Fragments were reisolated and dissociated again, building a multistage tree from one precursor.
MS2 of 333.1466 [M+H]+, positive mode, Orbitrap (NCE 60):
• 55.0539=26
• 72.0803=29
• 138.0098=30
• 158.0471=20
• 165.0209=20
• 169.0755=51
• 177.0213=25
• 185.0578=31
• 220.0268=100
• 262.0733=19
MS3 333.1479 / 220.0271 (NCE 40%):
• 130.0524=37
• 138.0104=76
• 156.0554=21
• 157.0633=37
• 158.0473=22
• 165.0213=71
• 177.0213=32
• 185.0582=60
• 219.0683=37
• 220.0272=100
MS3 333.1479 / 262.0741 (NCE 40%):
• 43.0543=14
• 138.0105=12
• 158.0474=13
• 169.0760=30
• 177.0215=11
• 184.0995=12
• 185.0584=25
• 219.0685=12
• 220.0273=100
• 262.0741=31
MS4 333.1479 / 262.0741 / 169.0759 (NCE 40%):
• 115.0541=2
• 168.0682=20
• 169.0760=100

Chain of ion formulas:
C17H22ClN4O+, minus C7H15N gives C10H7ClN3O+
C17H22ClN4O+, minus C4H9N gives C13H13ClN3O+, minus C2H4ClNO gives C11H9N2+
Molecular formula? C17H21ClN4O. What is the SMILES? CC1CN(C(=O)Nc2cnn(-c3ccccc3Cl)c2C(C)C)C1.
